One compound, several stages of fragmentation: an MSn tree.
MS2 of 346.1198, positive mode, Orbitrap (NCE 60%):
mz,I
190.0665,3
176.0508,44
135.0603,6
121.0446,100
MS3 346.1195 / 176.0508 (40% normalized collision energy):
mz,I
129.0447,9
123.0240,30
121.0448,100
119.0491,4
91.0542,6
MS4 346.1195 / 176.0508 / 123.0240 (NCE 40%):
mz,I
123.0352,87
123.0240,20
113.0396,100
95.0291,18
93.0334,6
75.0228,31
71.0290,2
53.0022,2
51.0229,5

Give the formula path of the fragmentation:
C17H17FN3O4+, minus C7H10N2O3 gives C10H7FNO+, minus C3H3N gives C7H4FO+
By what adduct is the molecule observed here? [M+H]+
Formula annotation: C17H16FN3O4
Identify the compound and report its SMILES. O=C1CCC(NC(=O)CCc2ncc(-c3ccc(F)cc3)o2)C(=O)N1
